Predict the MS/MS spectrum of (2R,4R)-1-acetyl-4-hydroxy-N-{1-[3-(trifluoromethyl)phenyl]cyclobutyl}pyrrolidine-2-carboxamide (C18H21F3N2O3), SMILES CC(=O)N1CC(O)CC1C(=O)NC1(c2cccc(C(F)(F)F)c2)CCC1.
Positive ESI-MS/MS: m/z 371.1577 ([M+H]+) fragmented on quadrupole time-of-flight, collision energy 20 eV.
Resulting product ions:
86.0606	11	C4H8NO+
128.0708	75	C6H10NO2+
156.0658	100	C7H10NO3+
173.0925	40	C7H13N2O3+
199.0734	49	C11H10F3+
371.1579	8	C18H22F3N2O3+
